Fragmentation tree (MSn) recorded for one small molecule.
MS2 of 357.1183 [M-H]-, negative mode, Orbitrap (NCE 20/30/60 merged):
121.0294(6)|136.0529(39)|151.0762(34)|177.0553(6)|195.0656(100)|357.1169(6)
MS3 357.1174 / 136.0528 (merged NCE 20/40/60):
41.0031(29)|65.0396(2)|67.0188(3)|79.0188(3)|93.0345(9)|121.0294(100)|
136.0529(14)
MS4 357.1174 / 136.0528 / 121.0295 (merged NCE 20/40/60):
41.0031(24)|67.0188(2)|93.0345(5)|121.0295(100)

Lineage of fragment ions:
C16H21O9-, minus C8H13O7 gives C8H8O2-, minus CH3 gives C7H5O2-
{"formula": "C16H22O9", "smiles": "COc1ccc(CCC(=O)O)c(OC2OC(CO)C(O)C(O)C2O)c1"}
